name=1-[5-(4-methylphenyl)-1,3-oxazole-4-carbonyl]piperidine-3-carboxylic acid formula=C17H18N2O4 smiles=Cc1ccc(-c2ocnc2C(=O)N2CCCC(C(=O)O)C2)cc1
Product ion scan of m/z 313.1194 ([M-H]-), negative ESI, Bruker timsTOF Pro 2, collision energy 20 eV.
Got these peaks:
> 30 %: m/z 158.061,269.129,313.119
5–30 %: m/z 130.068,266.078,267.090
Ion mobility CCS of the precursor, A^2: 182.8
